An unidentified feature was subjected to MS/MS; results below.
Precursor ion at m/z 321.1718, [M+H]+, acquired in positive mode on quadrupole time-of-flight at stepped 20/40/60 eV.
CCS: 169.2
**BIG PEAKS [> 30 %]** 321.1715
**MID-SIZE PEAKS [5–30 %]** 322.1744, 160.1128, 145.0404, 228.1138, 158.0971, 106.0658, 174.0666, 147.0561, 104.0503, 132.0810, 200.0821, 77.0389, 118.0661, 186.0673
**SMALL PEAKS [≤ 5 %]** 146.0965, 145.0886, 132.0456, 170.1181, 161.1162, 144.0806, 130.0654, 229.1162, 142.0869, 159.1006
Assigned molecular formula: C19H20N4O
Name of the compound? 2-{[(1-phenylpyrrolidin-3-yl)methyl]amino}-3,4-dihydroquinazolin-4-one
Deduced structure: O=c1[nH]c(NCC2CCN(c3ccccc3)C2)nc2ccccc12
